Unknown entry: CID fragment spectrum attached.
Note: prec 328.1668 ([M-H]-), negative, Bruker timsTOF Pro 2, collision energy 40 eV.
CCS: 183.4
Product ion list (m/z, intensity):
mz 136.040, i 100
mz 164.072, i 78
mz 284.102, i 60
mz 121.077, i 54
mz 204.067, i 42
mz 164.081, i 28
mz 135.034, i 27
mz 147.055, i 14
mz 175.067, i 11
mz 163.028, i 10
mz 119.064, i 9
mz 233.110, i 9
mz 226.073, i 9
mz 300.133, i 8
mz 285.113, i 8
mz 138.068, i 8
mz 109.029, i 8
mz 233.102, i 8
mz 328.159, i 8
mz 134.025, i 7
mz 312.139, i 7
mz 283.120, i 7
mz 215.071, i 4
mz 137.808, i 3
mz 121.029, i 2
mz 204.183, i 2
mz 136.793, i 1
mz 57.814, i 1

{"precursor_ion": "C18H22N3O3-", "fragments": "284.102 C15H14N3O3-, 204.067 C11H10NO3-, 164.081 C8H10N3O-, 164.072 C9H10NO2-, 121.077 C7H9N2-", "formula": "C18H23N3O3", "rdbe": "9", "smiles": "c1cnc2n1CCC(C(=O)NCc1ccc(OC)c(OCC)c1)C2"}
